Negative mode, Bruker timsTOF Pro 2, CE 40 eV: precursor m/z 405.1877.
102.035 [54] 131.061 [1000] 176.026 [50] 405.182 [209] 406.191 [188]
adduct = [M-H]-
candidate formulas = C17H29F2N4O3P (+1.1 ppm), C22H26N6S (+2.5 ppm), C18H31F5O2S (-3.7 ppm), C19H24F2N6O2 (+5.2 ppm); 108 CHNOPSFCl formulas within 10 ppm
formula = C22H26N6S
fragments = 131.061 C8H7N2-; 102.035 C7H4N-
smiles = c1(NCc2nc3ccccc3n2C)nc(CN2CCCC2)nc2sc(C)c(C)c12
